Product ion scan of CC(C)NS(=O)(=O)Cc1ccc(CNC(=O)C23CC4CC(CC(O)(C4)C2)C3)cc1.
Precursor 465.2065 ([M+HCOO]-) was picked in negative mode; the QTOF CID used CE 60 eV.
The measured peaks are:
64.969 5 HO2S-
103.009 9 C3H5NOS-
105.996 52 C2H4NO2S-
118.067 3 C8H8N-
121.021 46 C3H7NO2S-
160.113 44 C11H14N-
194.118 100 C11H16NO2-
224.074 4 C11H14NO2S-
296.166 7 C19H22NO2-
419.201 7 C22H31N2O4S-
